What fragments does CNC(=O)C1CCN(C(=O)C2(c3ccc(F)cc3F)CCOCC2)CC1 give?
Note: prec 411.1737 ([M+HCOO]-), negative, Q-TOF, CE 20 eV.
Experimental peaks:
Ion m/z = 220.0792, 272.1413, 345.1622, 365.1683, 411.1714
relative abundance = 42, 5, 7, 100, 45
